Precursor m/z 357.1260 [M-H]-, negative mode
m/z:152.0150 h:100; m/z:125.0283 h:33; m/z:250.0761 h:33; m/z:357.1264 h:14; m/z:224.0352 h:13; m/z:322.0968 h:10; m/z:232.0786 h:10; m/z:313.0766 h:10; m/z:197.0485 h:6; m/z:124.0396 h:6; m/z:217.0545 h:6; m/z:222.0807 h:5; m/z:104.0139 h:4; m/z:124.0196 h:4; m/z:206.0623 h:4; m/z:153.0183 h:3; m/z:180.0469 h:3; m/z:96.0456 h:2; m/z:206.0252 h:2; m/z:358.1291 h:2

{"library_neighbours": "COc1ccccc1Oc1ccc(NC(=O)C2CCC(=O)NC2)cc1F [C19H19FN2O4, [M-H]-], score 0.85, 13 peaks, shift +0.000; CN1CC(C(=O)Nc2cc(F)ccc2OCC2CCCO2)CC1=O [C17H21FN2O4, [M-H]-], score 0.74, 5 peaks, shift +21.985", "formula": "C19H19FN2O4", "precursor_ion": "C19H18FN2O4-", "smiles": "O=C(Nc1ccc(Oc2ccccc2OC)c(F)c1)C1CCNC(=O)C1", "instrument": "Bruker timsTOF Pro 2", "collision_energy": "40 eV", "ccs": "193.4"}
